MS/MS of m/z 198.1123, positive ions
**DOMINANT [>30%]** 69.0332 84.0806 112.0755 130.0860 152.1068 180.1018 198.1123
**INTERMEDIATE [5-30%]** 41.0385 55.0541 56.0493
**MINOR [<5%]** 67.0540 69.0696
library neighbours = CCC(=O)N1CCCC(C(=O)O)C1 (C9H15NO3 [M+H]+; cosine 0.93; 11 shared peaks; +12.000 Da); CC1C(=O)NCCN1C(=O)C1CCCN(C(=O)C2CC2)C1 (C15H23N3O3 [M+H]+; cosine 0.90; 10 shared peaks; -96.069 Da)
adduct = [M+H]+
neutral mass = 197.1052
candidate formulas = C8H17F2NS (+0.2 ppm), C10H15NO3 (-0.9 ppm), C5H16ClN5O (+3.5 ppm)
formula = C10H15NO3
smiles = O=C(O)C1CCCN(C(=O)C2CC2)C1
instrument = Orbitrap ID-X, MSn scans merged into one pseudo-MS2
collision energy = merged NCE 20/30/40/60
